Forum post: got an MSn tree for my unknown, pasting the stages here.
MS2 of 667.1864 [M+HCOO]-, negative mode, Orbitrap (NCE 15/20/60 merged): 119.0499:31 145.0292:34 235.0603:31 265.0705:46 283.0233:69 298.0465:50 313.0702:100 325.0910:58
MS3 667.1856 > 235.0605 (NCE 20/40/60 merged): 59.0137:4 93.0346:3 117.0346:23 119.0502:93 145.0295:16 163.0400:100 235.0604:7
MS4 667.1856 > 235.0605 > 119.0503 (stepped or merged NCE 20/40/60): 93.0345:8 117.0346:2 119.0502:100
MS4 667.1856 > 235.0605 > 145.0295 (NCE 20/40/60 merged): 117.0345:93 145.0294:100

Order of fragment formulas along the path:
C30H35O17- -(C18H24O12)-> C12H11O5- -(C3H6O3)-> C9H5O2-
Question: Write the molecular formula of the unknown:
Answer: C29H34O15
Question: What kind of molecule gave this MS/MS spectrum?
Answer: Phenylpropanoids and polyketides > Flavonoids > Flavonoid glycosides
Question: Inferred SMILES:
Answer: COc1ccc(-c2cc(=O)c3c(O)c(OC)c(OC4OC(CO)C(O)C(O)C4OC4OC(C)C(O)C(O)C4O)cc3o2)cc1
